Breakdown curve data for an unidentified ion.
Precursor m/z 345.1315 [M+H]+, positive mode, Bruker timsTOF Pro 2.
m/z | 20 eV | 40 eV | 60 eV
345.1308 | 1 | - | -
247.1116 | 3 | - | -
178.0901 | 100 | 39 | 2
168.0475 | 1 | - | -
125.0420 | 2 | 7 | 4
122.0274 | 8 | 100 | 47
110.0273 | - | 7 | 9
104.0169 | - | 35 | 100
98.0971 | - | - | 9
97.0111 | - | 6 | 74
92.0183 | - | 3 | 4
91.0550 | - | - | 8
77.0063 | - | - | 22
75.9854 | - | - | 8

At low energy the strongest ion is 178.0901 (C7H16NO2S+), but at high energy 104.0169 (C3H6NOS+) outgrows it.
{"formula": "C15H24N2O3S2", "smiles": "CC(Cc1cccs1)NC(=O)N1CCC(C)(C)S(=O)(=O)CC1"}
